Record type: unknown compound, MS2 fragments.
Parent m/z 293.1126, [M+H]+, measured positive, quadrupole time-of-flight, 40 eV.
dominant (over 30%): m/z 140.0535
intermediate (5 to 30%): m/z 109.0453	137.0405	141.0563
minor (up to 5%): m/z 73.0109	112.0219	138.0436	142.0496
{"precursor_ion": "C15H18FN2OS+", "fragments": "137.0405 C8H6FO+, 109.0453 C7H6F+", "diagnostic_ions": "109.0453 = fluorobenzyl", "formula": "C15H17FN2OS", "groups": "amide, benzene ring, thiazole, aryl fluoride", "smiles": "Cc1ccc(F)c(C(=O)NCC(C)c2nc(C)cs2)c1"}
